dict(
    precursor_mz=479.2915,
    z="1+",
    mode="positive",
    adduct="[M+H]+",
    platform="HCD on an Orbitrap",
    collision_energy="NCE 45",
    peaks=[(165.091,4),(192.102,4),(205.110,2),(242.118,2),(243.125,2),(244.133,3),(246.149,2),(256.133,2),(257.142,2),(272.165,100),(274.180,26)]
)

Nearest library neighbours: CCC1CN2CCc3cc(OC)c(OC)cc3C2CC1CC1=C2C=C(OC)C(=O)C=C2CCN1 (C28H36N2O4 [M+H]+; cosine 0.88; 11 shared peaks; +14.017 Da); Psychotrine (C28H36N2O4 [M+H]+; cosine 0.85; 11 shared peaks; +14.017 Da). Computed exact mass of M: 478.2832. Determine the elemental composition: C29H38N2O4. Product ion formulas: 274.180 C17H24NO2+, 272.165 C17H22NO2+, 165.091 C10H13O2+. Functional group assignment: methoxy; tertiary amine; benzene ring; piperidine. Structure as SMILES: CCC1CN2CCc3cc(OC)c(OC)cc3C2CC1CC1=NCCc2cc(OC)c(OC)cc21.
